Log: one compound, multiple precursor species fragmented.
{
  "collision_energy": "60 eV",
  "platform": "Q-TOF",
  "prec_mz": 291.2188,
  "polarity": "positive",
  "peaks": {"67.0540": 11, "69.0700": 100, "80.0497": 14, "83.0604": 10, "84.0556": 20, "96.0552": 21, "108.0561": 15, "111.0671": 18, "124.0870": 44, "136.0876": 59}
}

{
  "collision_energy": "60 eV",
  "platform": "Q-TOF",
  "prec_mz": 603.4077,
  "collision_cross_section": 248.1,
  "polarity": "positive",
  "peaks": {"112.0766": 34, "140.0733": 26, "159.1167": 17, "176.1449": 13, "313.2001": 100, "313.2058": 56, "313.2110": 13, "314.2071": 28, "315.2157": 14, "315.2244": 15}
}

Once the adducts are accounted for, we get 290.2115 from 291.2188 as [M+H]+; 290.2092 from 603.4077 as [2M+Na]+.
Which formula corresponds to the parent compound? C16H26N4O
Assign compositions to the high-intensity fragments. from the [2M+Na]+ precursor, 313.2001 C16H26N4NaO+; 112.0766 C6H10NO+
Output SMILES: CC(C)CC1(C(=O)NCCc2nncn2C2CC2)CCC1
Record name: N-[2-(4-cyclopropyl-4H-1,2,4-triazol-3-yl)ethyl]-1-(2-methylpropyl)cyclobutane-1-carboxamide
